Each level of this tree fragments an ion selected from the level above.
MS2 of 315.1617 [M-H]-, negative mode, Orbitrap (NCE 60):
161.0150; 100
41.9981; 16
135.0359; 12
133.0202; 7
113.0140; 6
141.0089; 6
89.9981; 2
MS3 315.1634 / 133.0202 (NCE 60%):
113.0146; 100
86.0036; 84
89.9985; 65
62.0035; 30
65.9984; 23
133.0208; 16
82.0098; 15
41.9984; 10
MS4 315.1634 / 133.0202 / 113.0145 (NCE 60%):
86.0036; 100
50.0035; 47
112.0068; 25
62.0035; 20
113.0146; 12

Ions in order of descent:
C17H20FN4O-, minus C10H18N2O gives C7H2FN2-, minus FH gives C7HN2-
Molecular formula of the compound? C17H21FN4O
Compound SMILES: N#Cc1cc(NC(=O)N2CCC(CN3CCCC3)C2)ccc1F
